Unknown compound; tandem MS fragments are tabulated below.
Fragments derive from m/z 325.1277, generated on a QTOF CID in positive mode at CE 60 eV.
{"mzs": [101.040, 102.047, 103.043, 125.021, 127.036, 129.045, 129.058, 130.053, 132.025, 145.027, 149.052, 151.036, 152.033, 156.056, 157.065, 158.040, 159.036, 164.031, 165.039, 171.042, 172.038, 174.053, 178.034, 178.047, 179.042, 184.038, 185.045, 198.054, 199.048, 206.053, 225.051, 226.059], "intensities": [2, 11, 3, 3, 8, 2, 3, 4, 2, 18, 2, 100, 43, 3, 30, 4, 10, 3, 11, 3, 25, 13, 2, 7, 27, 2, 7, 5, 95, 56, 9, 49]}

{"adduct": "[M+H]+", "formula": "C15H15F3N4O", "smiles": "O=C(CC1CC1)NC(c1cccc(C(F)(F)F)c1)c1nnc[nH]1"}
